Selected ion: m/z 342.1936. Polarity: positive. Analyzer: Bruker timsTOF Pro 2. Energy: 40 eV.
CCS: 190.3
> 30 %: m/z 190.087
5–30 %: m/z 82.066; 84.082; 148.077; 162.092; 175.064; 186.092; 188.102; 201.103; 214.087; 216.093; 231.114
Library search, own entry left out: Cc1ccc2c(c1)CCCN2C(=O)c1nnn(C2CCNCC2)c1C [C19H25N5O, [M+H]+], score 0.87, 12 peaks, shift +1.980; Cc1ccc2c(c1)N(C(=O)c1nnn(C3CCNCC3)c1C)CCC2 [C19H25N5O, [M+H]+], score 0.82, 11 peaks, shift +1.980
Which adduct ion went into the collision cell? [M+H]+
Molecule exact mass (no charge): 341.1852
Which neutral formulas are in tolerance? C13H26F3N5S (+0.7 ppm), C17H28ClN3O2 (-2.0 ppm), C14H31NO6S (-2.6 ppm), C9H25FN9O2P (+3.0 ppm), C18H23N5O2 (+3.4 ppm); 31 CHNOPSFCl formulas within 10 ppm
Molecular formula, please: C18H23N5O2
Product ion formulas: 175.064 C8H7N4O+; 162.092 C10H12NO+; 148.077 C9H10NO+; 84.082 C5H10N+; 82.066 C5H8N+
What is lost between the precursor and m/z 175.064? C10H17NO
Notable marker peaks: 84.082 = tetrahydropyridinium (piperidine type)
Elucidated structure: Cc1ccc2c(c1)OCCN2C(=O)c1nnn(C2CCNCC2)c1C
